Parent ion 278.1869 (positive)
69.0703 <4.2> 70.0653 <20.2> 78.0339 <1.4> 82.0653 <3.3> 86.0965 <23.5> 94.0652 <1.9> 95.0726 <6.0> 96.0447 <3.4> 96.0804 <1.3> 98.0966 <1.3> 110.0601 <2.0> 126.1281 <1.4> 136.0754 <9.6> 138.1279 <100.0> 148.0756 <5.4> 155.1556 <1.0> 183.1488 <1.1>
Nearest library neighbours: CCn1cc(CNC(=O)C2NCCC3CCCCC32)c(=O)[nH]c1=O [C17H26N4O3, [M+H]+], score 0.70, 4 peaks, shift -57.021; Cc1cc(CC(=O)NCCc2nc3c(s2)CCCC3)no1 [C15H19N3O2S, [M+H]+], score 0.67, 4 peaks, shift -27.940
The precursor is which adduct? [M+H]+
What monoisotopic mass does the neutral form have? 277.1790
Formula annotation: C15H23N3O2
Give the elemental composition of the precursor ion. C15H24N3O2+
Functional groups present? amide, tertiary amine, pyridine, pyrrolidine
Please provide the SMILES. CCCCC(C(N)=O)N1CCC(Oc2ccccn2)C1
Instrument: Bruker timsTOF Pro 2
Energy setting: 40 eV
CCS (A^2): 162.3
